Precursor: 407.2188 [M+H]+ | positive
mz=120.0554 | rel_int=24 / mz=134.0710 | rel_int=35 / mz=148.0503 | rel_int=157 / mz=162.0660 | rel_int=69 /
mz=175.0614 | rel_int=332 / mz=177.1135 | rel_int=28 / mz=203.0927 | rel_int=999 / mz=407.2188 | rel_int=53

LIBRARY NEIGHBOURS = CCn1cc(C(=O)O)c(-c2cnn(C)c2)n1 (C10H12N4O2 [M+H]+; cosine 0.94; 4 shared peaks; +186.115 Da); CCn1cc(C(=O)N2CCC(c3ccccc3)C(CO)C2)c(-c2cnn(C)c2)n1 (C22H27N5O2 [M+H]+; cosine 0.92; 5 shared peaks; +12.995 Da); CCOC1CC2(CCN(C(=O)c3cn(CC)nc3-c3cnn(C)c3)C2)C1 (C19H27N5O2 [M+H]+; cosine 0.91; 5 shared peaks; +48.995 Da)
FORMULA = C22H26N6O2
PRECURSOR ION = C22H27N6O2+
SMILES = CCn1cc(-c2nn(C)cc2C(=O)NC2CCCN(c3ccc(C)cc3)C2=O)cn1
INSTRUMENT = Orbitrap ID-X
COLLISION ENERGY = merged NCE 20/30/60
